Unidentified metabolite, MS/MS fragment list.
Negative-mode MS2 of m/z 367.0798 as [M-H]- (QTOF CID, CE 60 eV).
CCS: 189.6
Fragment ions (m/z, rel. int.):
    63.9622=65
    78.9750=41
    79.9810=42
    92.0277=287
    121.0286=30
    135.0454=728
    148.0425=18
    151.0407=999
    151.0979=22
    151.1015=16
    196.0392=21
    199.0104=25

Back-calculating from [M-H]-, 367.0798 + 1.0073 yields a neutral mass of 368.0871 Da.
Filtering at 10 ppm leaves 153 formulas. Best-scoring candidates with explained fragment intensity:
C15H18FN4O2PS -0.4 ppm, 100%
C14H14F2N6O2S +1.0 ppm, 100%
C16H20N2O4S2 +1.7 ppm, 100%
C11H15F3N6O3S -2.1 ppm, 100%
Coverage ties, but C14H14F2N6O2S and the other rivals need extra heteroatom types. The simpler C16H20N2O4S2 is right (+1.7 ppm; RDBE 8).
Here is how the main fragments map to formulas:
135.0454 C8H7O2-, loss of C8H12N2O2S2
92.0277 C6H4O-, loss of C10H15N2O3S2
79.9810 H2NO2S-, loss of C16H17NO2S
78.9750 HNO2S-, loss of C16H18NO2S
63.9622 O2S-, loss of C16H19N2O2S
Putative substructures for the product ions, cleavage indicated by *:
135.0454 *c1ccc(C(=O)OC)cc1
79.9810 *NS(*)(=O)=O
78.9750 *NS(*)(=O)=O
Matched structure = methyl 4-{[2-(dimethylamino)-2-(thiophen-2-yl)ethyl]sulfamoyl}benzoate, C16H20N2O4S2, COC(=O)c1ccc(S(=O)(=O)NCC(c2cccs2)N(C)C)cc1
